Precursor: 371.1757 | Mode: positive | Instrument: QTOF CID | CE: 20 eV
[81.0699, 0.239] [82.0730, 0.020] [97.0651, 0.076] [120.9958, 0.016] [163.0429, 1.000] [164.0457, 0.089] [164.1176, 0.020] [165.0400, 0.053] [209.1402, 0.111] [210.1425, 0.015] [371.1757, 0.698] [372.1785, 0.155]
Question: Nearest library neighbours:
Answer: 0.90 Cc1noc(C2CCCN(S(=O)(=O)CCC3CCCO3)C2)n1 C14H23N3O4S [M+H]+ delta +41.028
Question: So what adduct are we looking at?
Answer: [M+H]+
Question: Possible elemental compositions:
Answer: C13H24F6N2O3 (-1.9 ppm), C16H26N4O4S (+2.6 ppm), C14H29ClFN4O2P (-4.4 ppm), C13H22N8O5 (-7.8 ppm), C12H22N10O2S (+9.8 ppm); 73 CHNOPSFCl formulas within 10 ppm
Question: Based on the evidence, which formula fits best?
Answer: C16H26N4O4S
Question: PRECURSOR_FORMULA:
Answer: C16H27N4O4S+
Question: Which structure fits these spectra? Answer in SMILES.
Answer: n1ccc(N2CCCC(NS(=O)(=O)CCC3CCCO3)C2=O)n1CC
